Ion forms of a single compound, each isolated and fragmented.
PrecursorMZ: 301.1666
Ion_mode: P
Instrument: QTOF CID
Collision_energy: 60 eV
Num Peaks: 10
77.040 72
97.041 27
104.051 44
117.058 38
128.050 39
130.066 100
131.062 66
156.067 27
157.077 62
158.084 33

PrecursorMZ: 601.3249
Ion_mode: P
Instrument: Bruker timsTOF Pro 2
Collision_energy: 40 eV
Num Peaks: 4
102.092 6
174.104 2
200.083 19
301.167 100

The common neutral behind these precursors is 300.1593 from 301.1666 as [M+H]+, 300.1588 from 601.3249 as [2M+H]+.
1. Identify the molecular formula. C16H20N4O2
2. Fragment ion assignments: from the [2M+H]+ precursor, 301.167 C16H21N4O2+, 200.083 C11H10N3O+, 102.092 C5H12NO+
3. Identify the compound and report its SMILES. c1(C)nn(-c2ccccc2)cc1NC(=O)NC1CCCOC1
4. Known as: 3-(3-methyl-1-phenyl-1H-pyrazol-4-yl)-1-(oxan-3-yl)urea
